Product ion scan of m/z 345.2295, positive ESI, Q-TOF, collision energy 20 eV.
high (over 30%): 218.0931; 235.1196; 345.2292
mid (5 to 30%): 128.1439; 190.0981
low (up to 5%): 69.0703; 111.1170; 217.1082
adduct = [M+H]+
formula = C19H28N4O2
smiles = Cc1nc(C#N)c(N2CCC(C(=O)NC3CCCC(C)CC3)CC2)o1
